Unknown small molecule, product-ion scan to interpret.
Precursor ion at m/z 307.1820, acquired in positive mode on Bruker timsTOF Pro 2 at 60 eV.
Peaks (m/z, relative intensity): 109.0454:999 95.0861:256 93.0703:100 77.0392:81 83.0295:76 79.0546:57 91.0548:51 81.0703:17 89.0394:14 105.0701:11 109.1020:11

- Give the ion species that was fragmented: [M+H]+
- Calc. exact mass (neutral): 306.1744
- Elemental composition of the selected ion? C17H24FN2O2+
- Interpreted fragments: 109.0454 C7H6F+, 95.0861 C7H11+, 93.0703 C7H9+, 79.0546 C6H7+
- What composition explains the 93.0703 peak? C7H9+
- The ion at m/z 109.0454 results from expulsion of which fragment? C10H18N2O2
- Which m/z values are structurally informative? 109.0454 = fluorobenzyl
- What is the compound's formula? C17H23FN2O2
- rdbe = 7
- Which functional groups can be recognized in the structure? urea; benzene ring; aryl fluoride
- Proposed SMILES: O=C(NCc1ccccc1F)NC1CCCC12CCOCC2
- What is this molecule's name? 1-[(2-fluorophenyl)methyl]-3-{8-oxaspiro[4.5]decan-1-yl}urea
